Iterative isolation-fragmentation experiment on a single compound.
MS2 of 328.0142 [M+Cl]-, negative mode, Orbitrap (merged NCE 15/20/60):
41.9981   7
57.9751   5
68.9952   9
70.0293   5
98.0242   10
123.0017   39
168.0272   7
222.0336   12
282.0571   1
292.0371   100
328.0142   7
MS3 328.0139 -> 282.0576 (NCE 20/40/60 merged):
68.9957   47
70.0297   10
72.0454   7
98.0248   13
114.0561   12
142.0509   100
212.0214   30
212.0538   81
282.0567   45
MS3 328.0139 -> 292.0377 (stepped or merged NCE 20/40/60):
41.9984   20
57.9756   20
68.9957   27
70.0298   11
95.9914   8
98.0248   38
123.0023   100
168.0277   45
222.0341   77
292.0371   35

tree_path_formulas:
C10H10ClF3N3O2S- -(ClH)-> C10H9F3N3O2S-
{"formula": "C10H10F3N3O2S", "smiles": "CC(O)(CNC(=O)c1csc2cncn12)C(F)(F)F"}
